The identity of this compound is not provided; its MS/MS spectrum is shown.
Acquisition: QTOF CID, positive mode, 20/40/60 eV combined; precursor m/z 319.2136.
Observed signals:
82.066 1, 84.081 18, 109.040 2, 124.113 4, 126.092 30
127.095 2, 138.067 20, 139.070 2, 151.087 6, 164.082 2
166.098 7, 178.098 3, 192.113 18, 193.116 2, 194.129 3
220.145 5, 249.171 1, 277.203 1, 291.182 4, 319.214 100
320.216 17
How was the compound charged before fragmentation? [M+H]+
Neutral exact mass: 318.2056
Q: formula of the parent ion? C17H27N4O2+
Exercise: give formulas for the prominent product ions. 291.182 C15H23N4O2+, 220.145 C12H18N3O+, 192.113 C10H14N3O+, 166.098 C8H12N3O+, 151.087 C8H11N2O+, 138.067 C6H8N3O+, 126.092 C7H12NO+, 84.081 C5H10N+
Formula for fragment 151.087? C8H11N2O+
Suggest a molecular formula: C17H26N4O2
Resolved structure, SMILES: CCOc1cc(N2CCCC2CN(C(C)=O)C2CC2)nc(C)n1
